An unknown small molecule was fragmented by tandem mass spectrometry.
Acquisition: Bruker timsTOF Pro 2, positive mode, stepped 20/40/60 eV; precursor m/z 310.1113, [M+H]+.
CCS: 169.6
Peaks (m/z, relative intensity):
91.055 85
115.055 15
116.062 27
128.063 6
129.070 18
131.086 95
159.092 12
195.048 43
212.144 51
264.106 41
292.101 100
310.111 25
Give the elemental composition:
C15H19NO4S
SMILES:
O=C(O)C1CCN(S(=O)(=O)c2ccc3c(c2)CCCC3)C1
